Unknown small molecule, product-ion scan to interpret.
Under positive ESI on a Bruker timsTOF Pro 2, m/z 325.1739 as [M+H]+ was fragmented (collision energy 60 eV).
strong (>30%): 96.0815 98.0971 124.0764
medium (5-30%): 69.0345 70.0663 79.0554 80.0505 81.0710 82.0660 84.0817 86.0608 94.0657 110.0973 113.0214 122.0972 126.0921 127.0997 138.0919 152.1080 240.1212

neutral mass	324.1661
diagnostic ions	84.0817 = tetrahydropyridinium (piperidine type); 70.0663 = pyrrolinium (proline/pyrrolidine immonium)
formula	C14H23F3N2O3
rdbe	3
groups	lactam; alcohol; tertiary amine; piperidine; trifluoromethyl
smiles	O=C1CCCN1C1CCN(CC(O)COCC(F)(F)F)CC1
